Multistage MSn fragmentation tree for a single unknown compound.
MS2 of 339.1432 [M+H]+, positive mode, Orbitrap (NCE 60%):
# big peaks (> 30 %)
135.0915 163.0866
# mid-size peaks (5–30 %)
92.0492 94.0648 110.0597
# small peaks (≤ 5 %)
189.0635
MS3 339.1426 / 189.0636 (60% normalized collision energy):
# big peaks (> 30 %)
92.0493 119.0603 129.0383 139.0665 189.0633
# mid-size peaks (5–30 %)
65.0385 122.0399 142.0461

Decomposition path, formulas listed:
C16H18F3N4O+, minus C8H10N2O gives C8H8F3N2+
- Neutral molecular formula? C16H17F3N4O
- Connectivity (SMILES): c1cc(C)nc(N(C)C(=O)Cn2nc(C(F)(F)F)c3c2CCC3)c1
